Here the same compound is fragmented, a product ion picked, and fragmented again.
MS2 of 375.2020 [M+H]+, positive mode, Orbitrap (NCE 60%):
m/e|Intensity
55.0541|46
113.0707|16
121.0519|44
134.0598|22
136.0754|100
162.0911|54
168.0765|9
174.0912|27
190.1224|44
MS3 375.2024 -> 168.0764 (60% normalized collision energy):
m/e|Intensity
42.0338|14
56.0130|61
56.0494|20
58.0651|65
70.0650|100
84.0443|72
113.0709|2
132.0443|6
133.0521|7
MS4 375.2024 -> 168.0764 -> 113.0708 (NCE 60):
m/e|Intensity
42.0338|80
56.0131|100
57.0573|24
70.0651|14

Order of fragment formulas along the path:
C19H27N4O4+ -(C12H17NO2)-> C7H10N3O2+ -(C2HNO)-> C5H9N2O+
1. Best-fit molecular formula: C19H26N4O4
2. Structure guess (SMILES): COc1ccccc1N1CCC(NC(=O)CN2C(=O)NC(C)(C)C2=O)CC1
